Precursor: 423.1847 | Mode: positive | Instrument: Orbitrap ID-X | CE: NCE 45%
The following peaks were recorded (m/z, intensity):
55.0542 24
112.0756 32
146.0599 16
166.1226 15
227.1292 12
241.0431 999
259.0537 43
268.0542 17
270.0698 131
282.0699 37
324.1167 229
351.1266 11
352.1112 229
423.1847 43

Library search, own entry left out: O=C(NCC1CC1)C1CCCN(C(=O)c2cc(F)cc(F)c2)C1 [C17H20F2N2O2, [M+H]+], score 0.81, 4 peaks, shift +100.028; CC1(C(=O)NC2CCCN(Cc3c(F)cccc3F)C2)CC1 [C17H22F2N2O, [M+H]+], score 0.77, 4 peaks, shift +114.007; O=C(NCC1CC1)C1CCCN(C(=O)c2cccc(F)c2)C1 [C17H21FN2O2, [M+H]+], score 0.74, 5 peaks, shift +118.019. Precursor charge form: [M+H]+. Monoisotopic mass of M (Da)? 422.1776. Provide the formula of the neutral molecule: C23H26N4O2S. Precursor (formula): C23H27N4O2S+. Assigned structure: Cc1ccc(-n2c(N3CCC(C(=O)NCC4CC4)CC3)nc3ccsc3c2=O)cc1. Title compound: N-(CYCLOPROPYLMETHYL)-1-[3-(4-METHYLPHENYL)-4-OXO-3H,4H-THIENO[3,2-D]PYRIMIDIN-2-YL]PIPERIDINE-4-CARBOXAMIDE.
